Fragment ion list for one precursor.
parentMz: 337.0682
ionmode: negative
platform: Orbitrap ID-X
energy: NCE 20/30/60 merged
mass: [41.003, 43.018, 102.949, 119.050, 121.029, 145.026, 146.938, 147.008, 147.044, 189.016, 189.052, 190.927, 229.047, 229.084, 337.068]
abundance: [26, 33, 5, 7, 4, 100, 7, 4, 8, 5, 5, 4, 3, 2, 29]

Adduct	[M-H]-
Formula	C17H13F3O4
Smiles	c1ccc(C(F)(F)F)c(C(C)OC(=O)c2ccccc2C(=O)O)c1
